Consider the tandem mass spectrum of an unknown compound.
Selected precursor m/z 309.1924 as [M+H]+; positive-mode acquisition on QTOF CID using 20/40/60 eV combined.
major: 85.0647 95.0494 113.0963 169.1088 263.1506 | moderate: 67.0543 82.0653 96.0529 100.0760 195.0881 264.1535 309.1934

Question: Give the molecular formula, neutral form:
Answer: C15H24N4O3
Question: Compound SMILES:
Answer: CCOC1(C(=O)N2CCC(O)(Cn3ccnn3)C2)CCCC1
